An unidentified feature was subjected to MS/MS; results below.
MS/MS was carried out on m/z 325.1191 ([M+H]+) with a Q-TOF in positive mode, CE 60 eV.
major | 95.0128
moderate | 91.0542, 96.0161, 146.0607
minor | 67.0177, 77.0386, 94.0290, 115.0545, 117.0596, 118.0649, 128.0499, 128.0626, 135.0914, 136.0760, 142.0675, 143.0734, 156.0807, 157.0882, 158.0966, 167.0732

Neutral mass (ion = [M+H]+): 325.1191 - 1.0073 = 324.1118 Da.
10 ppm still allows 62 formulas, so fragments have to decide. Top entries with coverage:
C11H16N8O2S +0.4 ppm, 96%
C15H17FN2O5 -1.0 ppm, 100%
C18H16N2O4 +2.5 ppm, 100%
C16H13FN6O -5.1 ppm, 96%
C13H17ClN6O2 +5.2 ppm, 96%
Candidate C18H16N2O4 preferred (+2.5 ppm, RDBE 12); candidates such as C15H17FN2O5 achieve the same coverage only with more heteroatom kinds.
Going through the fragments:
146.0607 C9H8NO+, loss of C9H9NO3
95.0128 C5H3O2+, loss of C13H14N2O2
77.0386 C6H5+, loss of C12H12N2O4; phenyl
The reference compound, Cc1cc(NC(=O)c2ccco2)c(C)cc1NC(=O)c1ccco1, has the formula C18H16N2O4.
